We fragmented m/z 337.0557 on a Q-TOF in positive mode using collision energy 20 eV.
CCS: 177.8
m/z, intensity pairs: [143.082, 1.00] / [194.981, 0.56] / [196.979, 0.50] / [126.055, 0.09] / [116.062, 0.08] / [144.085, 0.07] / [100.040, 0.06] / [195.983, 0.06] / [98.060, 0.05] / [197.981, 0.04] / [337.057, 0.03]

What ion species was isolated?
[M+H]+
Candidate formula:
C15H17BrN2O2
Identify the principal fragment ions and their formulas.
194.981 C9H8Br+, 143.082 C6H11N2O2+, 126.055 C6H8NO2+, 116.062 C9H8+, 100.040 C4H6NO2+
Compound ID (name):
N-(4-bromo-2,3-dihydro-1H-inden-1-yl)-1-methyl-5-oxopyrrolidine-3-carboxamide
Assigned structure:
CN1CC(C(=O)NC2CCc3c(Br)cccc32)CC1=O
